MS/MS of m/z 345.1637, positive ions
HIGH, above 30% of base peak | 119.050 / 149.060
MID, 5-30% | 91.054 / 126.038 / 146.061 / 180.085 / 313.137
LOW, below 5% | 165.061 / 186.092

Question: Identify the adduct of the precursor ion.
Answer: [M+H]+
Question: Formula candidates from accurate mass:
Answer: C14H27F2O5P (0.0 ppm), C11H26ClFN6OS (+0.8 ppm), C19H24N2O2S (+1.7 ppm), C16H23ClF2N4 (-4.4 ppm), C13H24ClF3N4O (-7.7 ppm); 63 CHNOPSFCl formulas within 10 ppm
Question: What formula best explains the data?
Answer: C19H24N2O2S
Question: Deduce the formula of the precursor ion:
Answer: C19H25N2O2S+
Question: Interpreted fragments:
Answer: 313.137 C18H21N2OS+; 180.085 C10H14NS+; 149.060 C9H9O2+; 119.050 C8H7O+; 91.054 C7H7+
Question: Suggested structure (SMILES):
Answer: COCc1ccccc1C(=O)N1CCCC(c2nc(C)c(C)s2)C1
Question: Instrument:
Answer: Bruker timsTOF Pro 2
Question: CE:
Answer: 40 eV
Question: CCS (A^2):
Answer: 172.3
